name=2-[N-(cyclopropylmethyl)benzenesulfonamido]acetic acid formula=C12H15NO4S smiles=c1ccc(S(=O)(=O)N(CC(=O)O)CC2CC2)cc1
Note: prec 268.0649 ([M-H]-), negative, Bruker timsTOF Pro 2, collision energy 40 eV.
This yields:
low [below 5%]:
63.9621 [O2S-]
mid [5-30%]:
93.0344 [C6H5O-], 210.0586 [C10H12NO2S-]
high [above 30% of base peak]:
141.0018 [C6H5O2S-], 77.0390 [C6H5-]
